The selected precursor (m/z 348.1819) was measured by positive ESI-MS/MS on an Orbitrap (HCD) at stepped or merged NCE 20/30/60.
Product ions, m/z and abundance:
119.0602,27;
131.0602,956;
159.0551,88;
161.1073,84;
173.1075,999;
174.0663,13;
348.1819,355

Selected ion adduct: [M+H]+. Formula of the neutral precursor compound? C20H21N5O. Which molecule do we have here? 1-METHYL-N-{[1-(PROPAN-2-YL)-1H-1,3-BENZODIAZOL-5-YL]METHYL}-1H-INDAZOLE-3-CARBOXAMIDE. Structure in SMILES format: CC(C)n1cnc2cc(CNC(=O)c3nn(C)c4ccccc34)ccc21.
